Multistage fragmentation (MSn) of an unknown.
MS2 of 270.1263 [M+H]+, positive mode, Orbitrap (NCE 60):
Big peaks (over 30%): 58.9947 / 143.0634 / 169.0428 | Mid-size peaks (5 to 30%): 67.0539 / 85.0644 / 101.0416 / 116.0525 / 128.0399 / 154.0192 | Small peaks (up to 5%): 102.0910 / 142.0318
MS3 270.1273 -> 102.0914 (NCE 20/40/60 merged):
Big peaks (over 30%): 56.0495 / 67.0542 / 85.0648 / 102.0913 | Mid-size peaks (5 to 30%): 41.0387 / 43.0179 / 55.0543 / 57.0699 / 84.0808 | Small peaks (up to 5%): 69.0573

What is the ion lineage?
C12H20N3O2S+ -(C7H8N2OS)-> C5H12NO+
formula	C12H19N3O2S
smiles	CCc1nc(NC(=O)NCC2CCCO2)sc1C
